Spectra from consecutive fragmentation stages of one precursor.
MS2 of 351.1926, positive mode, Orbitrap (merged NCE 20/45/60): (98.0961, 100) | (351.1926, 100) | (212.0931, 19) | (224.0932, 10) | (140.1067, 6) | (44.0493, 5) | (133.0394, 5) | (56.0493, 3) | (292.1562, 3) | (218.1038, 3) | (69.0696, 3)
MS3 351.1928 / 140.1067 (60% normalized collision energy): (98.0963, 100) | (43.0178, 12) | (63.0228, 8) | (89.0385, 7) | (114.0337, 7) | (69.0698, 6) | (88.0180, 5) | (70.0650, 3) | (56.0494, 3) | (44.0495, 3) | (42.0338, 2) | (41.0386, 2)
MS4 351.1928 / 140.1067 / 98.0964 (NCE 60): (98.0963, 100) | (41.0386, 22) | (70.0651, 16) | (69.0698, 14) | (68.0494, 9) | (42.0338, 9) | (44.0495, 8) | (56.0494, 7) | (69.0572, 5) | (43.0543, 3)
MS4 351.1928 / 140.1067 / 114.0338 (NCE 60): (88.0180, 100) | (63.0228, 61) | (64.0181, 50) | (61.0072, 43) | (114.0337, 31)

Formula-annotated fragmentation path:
C19H23N6O+, minus C11H9N5 gives C8H14NO+, minus C2H2O gives C6H12N+
C19H23N6O+, minus C11H9N5 gives C8H14NO+, minus H10O gives C8H4N+
1. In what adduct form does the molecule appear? [M+H]+
2. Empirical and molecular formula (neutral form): C19H22N6O
3. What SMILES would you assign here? c1ccccc1-n1cnc2c(NCC3CCN(C(C)=O)CC3)ncnc21
